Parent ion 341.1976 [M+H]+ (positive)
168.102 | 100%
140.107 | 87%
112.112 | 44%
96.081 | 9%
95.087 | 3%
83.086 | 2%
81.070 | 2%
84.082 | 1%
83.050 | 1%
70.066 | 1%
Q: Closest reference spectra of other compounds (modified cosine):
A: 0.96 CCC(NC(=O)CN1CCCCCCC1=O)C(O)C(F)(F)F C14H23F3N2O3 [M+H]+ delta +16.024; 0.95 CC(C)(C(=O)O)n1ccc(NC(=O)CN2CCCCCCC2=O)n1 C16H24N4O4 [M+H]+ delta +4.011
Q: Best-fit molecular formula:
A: C19H24N4O2
Q: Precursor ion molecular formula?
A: C19H25N4O2+
Q: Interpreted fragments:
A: 168.102 C9H14NO2+; 140.107 C8H14NO+; 112.112 C7H14N+
Q: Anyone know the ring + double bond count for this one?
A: 10
Q: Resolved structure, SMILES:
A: Cc1n[nH]c(-c2ccccc2)c1NC(=O)CN1CCCCCCC1=O
Q: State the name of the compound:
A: N-(3-methyl-5-phenyl-1H-pyrazol-4-yl)-2-(2-oxoazocan-1-yl)acetamide
Q: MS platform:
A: Bruker timsTOF Pro 2
Q: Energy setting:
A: 20/40/60 eV combined
Q: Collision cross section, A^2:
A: 177.9
